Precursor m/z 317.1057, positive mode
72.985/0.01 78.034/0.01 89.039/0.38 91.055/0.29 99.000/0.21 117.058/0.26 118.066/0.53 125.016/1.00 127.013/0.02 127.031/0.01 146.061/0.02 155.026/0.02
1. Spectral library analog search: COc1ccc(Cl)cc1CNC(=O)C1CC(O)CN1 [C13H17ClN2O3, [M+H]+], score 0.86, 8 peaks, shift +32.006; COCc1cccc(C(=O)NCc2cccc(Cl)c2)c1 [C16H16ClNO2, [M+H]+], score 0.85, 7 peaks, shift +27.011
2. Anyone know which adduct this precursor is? [M+H]+
3. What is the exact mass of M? 316.0979
4. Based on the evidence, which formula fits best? C17H17ClN2O2
5. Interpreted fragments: 125.016 C7H6Cl+, 118.066 C8H8N+, 117.058 C8H7N+, 91.055 C7H7+, 89.039 C7H5+
6. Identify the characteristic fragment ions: 125.016 = chlorobenzyl, 91.055 = benzyl/tropylium
7. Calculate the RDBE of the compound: 10
8. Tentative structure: c1ccnc2c1CCC2C(=O)NCc1cccc(Cl)c1OC
9. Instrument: Bruker timsTOF Pro 2
10. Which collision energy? 60 eV
11. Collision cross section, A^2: 174.0
